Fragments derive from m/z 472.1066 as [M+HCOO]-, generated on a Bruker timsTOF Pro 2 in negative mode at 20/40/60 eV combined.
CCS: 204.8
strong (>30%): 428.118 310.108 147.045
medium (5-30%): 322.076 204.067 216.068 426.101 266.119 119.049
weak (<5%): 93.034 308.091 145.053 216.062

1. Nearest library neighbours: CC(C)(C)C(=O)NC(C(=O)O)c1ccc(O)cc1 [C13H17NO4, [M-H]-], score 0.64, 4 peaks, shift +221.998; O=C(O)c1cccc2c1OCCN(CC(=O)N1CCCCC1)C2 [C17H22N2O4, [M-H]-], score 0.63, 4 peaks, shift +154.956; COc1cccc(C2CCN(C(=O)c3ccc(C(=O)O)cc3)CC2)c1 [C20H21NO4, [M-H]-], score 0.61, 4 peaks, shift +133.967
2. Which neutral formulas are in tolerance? C16H20ClFN7O2P (-1.1 ppm), C22H21NO6S (-1.3 ppm), C13H24ClF2NO10 (+6.4 ppm), C12H20ClF2N9O2S (-7.8 ppm); 233 CHNOPSFCl formulas within 10 ppm
3. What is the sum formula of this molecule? C22H21NO6S
4. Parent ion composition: C23H22NO8S-
5. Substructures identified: amide; sulfone; methoxy; benzene ring
6. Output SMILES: COc1cccc(CN(C(=O)c2cc3ccccc3oc2=O)C2CCS(=O)(=O)C2)c1
